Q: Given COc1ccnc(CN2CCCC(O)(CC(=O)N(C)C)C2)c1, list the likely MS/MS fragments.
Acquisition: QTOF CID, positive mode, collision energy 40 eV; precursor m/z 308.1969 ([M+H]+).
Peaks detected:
peaks:
- [94.0658, 12, "C6H8N+"]
- [96.0814, 23, "C6H10N+"]
- [122.0606, 24, "C7H8NO+"]
- [123.0684, 46, "C7H9NO+"]
- [151.0871, 28, "C8H11N2O+"]
- [152.1075, 19, "C9H14NO+"]
- [217.1341, 100, "C13H17N2O+"]
- [245.1287, 11, "C14H17N2O2+"]
Collision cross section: 173.1
